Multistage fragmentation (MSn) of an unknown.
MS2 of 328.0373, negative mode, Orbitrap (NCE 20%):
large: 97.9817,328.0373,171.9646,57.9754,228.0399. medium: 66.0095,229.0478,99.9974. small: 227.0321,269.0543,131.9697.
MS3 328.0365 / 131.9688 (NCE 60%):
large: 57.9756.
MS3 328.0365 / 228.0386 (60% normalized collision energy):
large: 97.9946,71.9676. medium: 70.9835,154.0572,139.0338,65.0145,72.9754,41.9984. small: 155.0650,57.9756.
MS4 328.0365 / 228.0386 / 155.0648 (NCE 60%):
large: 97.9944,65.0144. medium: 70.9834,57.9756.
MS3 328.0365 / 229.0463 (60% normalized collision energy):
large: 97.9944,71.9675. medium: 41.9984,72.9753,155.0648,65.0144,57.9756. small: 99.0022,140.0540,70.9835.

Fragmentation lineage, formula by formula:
C11H14N5OS3-, minus C9H12N2OS gives C2H2N3S2-
C11H14N5OS3-, minus C2HN3S gives C9H13N2OS2-
Which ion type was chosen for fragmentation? [M-H]-. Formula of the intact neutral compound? C11H15N5OS3. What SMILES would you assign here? CC(C)(C)c1csc(NC(=O)CSc2nnc(N)s2)n1.
